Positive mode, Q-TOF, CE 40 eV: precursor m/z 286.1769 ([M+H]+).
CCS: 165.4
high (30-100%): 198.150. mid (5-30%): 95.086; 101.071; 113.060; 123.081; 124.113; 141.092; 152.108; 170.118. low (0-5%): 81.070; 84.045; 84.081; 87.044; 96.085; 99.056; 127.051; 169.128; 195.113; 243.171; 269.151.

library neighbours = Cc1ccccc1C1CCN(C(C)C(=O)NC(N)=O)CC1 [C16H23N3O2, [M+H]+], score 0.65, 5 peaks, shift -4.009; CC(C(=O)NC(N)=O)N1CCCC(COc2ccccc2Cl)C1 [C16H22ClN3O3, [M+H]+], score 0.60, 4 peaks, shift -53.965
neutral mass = 285.1689
candidate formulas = C14H19N7 (-2.0 ppm), C13H23N3O4 (+2.7 ppm), C11H25F2N3OS (+3.4 ppm); 12 CHNOPSFCl formulas within 10 ppm
formula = C13H23N3O4
fragments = 198.150 C11H20NO2+, 170.118 C9H16NO2+, 95.086 C7H11+
smiles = CCOC(=O)C1CCC(C)N(CC(=O)NC(N)=O)C1C
